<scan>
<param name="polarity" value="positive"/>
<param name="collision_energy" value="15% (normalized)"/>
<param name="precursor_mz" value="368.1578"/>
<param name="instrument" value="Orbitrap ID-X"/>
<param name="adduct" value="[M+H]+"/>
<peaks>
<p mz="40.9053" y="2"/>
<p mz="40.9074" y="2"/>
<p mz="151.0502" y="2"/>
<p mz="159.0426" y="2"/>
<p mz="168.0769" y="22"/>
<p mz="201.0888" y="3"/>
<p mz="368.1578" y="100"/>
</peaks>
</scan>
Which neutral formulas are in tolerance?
C18H20F3N3O2 (-0.6 ppm), C16H25N5OS2 (+1.3 ppm), C14H26ClN3O6 (-1.3 ppm); 36 CHNOPSFCl formulas within 5 ppm
Based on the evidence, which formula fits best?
C18H20F3N3O2
Give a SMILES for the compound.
CC(C)C(NC(=O)c1cnn2c1OCCC2)c1cccc(C(F)(F)F)c1
Common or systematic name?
N-{2-methyl-1-[3-(trifluoromethyl)phenyl]propyl}-5H,6H,7H-pyrazolo[3,2-b][1,3]oxazine-3-carboxamide
